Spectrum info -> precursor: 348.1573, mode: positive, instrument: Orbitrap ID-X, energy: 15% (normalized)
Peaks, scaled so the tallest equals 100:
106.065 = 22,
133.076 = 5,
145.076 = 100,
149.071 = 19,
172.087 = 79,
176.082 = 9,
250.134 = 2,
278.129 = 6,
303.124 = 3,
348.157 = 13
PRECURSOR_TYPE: [M+H]+. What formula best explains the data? C18H17N7O. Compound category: Benzenoids > Benzene and substituted derivatives > Phenylacetamides. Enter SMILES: O=C(NCCc1nc2ccccc2[nH]1)C(c1ccccc1)n1cnnn1.
